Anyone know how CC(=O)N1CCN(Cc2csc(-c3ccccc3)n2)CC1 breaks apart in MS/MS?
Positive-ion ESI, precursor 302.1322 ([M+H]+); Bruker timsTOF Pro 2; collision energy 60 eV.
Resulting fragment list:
|peak_mz|Height|assignment|
|-----|-----|-----|
|70.9954|30||
|77.0389|10|C6H5+|
|103.0541|4||
|104.0499|100||
|130.0653|3||
|147.0268|6||
|174.0380|13|C10H8NS+|
CCS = 174.8
